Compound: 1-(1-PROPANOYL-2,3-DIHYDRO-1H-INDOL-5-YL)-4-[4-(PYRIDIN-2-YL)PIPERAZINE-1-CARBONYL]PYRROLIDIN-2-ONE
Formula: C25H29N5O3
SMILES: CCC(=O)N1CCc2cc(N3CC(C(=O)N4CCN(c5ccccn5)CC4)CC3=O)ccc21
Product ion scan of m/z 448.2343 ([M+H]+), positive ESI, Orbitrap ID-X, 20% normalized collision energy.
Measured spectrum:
strong (>30%): 246.124 [C13H16N3O2+] 448.234 [C25H30N5O3+]
medium (5-30%): 203.118 [C12H15N2O+] 392.208 [C22H26N5O2+]
weak (<5%): 147.092 [C9H11N2+]
